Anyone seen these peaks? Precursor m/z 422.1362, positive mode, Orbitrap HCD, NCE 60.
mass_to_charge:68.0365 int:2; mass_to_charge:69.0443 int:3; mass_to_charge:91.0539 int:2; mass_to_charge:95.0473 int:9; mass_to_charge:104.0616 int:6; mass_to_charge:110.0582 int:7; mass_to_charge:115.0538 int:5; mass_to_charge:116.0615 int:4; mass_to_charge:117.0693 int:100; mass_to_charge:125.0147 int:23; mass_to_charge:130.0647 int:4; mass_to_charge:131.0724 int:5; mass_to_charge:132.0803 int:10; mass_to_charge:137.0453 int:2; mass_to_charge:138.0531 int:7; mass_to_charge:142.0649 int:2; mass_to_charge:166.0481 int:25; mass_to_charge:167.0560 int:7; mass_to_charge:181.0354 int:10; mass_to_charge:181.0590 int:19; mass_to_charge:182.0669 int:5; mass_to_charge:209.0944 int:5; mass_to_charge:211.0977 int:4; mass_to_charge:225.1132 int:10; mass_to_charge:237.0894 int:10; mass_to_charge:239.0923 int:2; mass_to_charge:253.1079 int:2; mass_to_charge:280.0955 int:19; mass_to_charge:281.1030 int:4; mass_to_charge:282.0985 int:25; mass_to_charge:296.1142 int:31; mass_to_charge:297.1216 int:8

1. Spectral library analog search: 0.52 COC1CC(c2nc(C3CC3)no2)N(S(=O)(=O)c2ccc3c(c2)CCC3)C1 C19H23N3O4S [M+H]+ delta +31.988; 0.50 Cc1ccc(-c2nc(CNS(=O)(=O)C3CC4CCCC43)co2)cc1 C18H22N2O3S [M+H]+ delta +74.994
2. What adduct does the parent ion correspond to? [M+H]+
3. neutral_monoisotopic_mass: 421.1306
4. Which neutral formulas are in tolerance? C20H19ClF3N5 (+1.9 ppm), C13H21F2N9OS2 (+2.5 ppm), C12H23ClF3N7O2S (+3.5 ppm), C22H20ClN5O2 (-3.9 ppm), C19H23N3O6S (-4.4 ppm); 90 CHNOPSFCl formulas within 5 ppm
5. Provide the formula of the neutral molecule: C22H20ClN5O2
6. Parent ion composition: C22H21ClN5O2+
7. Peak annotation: 296.1142 C15H14N5O2+, 282.0985 C14H12N5O2+, 117.0693 C9H9+
8. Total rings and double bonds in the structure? 15
9. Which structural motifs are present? benzene ring, imidazole, pyrimidine, aryl chloride
10. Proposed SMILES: c12ccccc1CN(c1nc3c(c(=O)[nH]c(=O)n3C)n1Cc1ccccc1Cl)CC2
